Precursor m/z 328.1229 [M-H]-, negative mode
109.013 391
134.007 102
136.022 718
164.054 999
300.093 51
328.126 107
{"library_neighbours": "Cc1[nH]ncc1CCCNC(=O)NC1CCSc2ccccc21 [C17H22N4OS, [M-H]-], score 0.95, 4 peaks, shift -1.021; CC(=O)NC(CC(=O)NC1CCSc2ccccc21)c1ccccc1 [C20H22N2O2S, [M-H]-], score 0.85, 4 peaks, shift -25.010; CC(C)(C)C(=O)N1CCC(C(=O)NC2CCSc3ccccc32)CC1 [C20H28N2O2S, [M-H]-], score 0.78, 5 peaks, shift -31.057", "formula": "C16H19N5OS", "precursor_ion": "C16H18N5OS-", "groups": "urea, thioether, benzene ring", "smiles": "O=C(NCc1nnc2n1CCC2)NC1CCSc2ccccc21", "name": "1-(3,4-dihydro-2H-1-benzothiopyran-4-yl)-3-({5H,6H,7H-pyrrolo[2,1-c][1,2,4]triazol-3-yl}methyl)urea", "instrument": "Bruker timsTOF Pro 2", "collision_energy": "20/40/60 eV combined", "ccs": "176.1"}
